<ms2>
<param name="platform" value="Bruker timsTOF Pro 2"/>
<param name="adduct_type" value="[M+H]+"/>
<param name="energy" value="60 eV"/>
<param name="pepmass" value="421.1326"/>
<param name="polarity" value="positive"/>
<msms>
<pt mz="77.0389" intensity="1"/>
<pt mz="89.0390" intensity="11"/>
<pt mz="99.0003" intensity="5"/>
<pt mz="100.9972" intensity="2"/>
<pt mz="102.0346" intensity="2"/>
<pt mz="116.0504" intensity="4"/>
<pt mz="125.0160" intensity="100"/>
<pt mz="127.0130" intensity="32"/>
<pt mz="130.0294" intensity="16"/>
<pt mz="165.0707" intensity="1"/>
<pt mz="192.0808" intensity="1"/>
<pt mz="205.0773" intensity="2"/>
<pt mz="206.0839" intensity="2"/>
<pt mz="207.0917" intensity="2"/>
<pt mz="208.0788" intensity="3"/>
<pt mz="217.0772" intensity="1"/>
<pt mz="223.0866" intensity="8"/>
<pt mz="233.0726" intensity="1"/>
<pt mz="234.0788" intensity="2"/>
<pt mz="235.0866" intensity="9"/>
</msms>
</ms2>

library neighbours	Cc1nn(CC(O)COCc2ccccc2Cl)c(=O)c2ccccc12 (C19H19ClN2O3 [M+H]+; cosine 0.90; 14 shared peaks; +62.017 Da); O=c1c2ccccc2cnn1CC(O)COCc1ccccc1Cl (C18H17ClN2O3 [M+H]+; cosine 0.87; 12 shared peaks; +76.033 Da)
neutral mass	420.1241
formula	C24H21ClN2O3
fragments	235.0866 C15H11N2O+, 223.0866 C14H11N2O+, 130.0294 C8H4NO+, 125.0160 C7H6Cl+, 89.0390 C7H5+
name	2-{3-[(2-chlorophenyl)methoxy]-2-hydroxypropyl}-4-phenyl-1,2-dihydrophthalazin-1-one
smiles	O=c1c2ccccc2c(-c2ccccc2)nn1CC(O)COCc1ccccc1Cl
